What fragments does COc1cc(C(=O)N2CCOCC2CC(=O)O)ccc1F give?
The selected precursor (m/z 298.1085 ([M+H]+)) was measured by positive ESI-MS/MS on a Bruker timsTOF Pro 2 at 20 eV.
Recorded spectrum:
ProductMz	153.035	238.088	86.061	280.098	298.110
height	100	9	6	3	3
ann	C8H6FO2+	C12H13FNO3+	C4H8NO+	C14H15FNO4+	C14H17FNO5+
CCS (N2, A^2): 163.9
